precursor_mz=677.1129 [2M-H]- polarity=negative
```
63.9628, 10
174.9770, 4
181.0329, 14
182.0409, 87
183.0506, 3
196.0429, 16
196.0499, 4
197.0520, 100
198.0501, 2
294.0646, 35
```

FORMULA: C15H17NO4S2
FRAGMENTS: 196.0429 C9H10NO2S-; 182.0409 C9H10O2S-; 181.0329 C9H9O2S-; 63.9628 O2S-
SMILES: CC(C)(C(=O)O)c1ccc(S(=O)(=O)NCc2cccs2)cc1
INSTRUMENT: Bruker timsTOF Pro 2
COLLISION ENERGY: 60 eV
CCS: 239.8
